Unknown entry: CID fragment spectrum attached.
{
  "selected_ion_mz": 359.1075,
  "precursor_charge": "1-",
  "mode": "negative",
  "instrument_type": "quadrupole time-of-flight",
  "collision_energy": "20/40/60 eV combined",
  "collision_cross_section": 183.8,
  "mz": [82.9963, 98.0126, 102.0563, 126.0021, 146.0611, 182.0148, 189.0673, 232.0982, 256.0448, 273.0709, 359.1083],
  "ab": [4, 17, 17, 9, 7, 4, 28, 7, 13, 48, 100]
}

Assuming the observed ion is [M-H]-, M is 359.1075 + 1.0073 = 360.1148 Da.
106 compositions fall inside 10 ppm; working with C18H20N2O4S (+1.1 ppm; RDBE 10).
Observed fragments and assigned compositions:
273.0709 C14H13N2O2S-, loss of C4H6O2
256.0448 C14H10NO2S-, loss of C4H9NO2
232.0982 C13H14NO3-, loss of C5H5NOS
189.0673 C10H9N2O2-, loss of C8H10O2S
182.0148 C7H6N2O2S-, loss of C11H13O2
146.0611 C9H8NO-, loss of C9H11NO3S
126.0021 C5H4NOS-, loss of C13H15NO3
102.0563 C4H8NO2-, loss of C14H11NO2S
82.9963 C4H3S-, loss of C14H16N2O4
Q: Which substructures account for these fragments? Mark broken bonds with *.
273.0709 *NC(=O)C(Cc1ccccc1)NC(=O)c1cccs1
256.0448 *C(=O)C(Cc1ccccc1)NC(=O)c1cccs1
232.0982 *C(Cc1ccccc1)C(=O)NCC(C)C(=O)O
189.0673 *NC(=O)C(Cc1ccccc1)NC(*)=O
The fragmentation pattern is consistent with CC(CNC(=O)C(Cc1ccccc1)NC(=O)c1cccs1)C(=O)O, formula C18H20N2O4S.
